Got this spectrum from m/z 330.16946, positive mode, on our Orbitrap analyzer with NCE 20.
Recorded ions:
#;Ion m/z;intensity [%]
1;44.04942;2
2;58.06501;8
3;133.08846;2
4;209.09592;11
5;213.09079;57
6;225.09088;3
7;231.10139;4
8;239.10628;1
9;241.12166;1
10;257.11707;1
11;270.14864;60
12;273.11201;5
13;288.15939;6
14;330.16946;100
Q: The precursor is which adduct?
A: [M+H]+
Q: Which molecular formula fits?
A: C19H23NO4
Q: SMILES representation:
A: COc1ccc2c3c1OC1CC(OC(C)=O)C=CC31CCN(C)C2
Q: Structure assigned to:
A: O-Acetylgalanthamine
